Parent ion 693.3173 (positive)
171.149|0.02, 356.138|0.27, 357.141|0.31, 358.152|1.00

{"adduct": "[2M+Na]+", "formula": "C20H21N3O2", "fragments": "358.152 C20H21N3NaO2+", "rdbe": "12", "smiles": "Cn1nccc1C(CO)NC(=O)C1CC1c1ccc2ccccc2c1", "instrument": "Bruker timsTOF Pro 2", "collision_energy": "40 eV", "ccs": "264.9"}
